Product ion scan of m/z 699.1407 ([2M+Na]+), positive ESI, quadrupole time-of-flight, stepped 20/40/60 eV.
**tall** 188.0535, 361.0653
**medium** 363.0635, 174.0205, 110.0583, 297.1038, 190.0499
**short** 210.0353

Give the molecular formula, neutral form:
C15H18N2O3S2
Note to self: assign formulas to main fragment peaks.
361.0653 C15H18N2NaO3S2+; 174.0205 C4H9NNaO3S+; 110.0583 C4H9NNaO+
Which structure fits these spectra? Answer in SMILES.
c1(CS(=O)(=O)CC(=O)N(C)C)sc(-c2ccccc2)nc1C
